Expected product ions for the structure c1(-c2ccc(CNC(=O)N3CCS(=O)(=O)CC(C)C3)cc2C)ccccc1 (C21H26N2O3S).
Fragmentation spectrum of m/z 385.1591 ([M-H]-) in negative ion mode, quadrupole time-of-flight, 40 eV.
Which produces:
ABUNDANT [30-100%]: 162.059
LESS ABUNDANT [5-30%]: 98.097,63.963
LOW ABUNDANCE [0-5%]: 64.973
CCS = 196.4
